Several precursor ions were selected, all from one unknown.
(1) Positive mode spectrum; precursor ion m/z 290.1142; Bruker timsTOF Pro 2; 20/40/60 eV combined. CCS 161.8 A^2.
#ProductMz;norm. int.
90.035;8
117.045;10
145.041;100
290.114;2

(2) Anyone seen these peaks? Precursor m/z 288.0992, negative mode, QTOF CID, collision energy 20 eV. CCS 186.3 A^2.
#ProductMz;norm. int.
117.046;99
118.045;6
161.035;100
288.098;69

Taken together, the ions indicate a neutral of 289.1069 from 290.1142 as [M+H]+; 289.1065 from 288.0992 as [M-H]-.
Q: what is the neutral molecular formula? C14H15N3O4. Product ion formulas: from the [M-H]- precursor, 117.046 C7H5N2-. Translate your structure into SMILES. c1ccc2c(C(=O)N3CCOC(CC(=O)O)C3)cnn2c1.
